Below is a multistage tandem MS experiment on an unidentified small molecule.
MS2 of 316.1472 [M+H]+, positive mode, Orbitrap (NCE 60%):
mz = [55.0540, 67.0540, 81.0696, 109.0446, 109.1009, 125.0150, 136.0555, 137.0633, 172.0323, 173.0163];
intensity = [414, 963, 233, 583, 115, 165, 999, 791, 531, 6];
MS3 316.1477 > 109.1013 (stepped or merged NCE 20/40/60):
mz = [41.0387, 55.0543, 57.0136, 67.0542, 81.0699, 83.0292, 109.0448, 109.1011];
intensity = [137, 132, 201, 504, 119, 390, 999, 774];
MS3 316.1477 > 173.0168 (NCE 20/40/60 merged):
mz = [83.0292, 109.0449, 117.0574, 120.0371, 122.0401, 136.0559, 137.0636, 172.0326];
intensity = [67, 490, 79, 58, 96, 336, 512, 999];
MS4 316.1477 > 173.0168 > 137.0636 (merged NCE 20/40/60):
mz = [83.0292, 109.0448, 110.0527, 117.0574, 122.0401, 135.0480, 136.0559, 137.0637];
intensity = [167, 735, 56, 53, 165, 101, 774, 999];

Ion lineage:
C16H24ClFNO2+ -(C8H11ClFNO2)-> C8H13+
C16H24ClFNO2+ -(C8H17NO)-> C8H7ClFO+
{"formula": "C16H23ClFNO2", "smiles": "OCC(NCC(O)c1ccc(F)cc1Cl)C1CCCCC1", "name": "2-{[2-(2-chloro-4-fluorophenyl)-2-hydroxyethyl]amino}-2-cyclohexylethan-1-ol"}
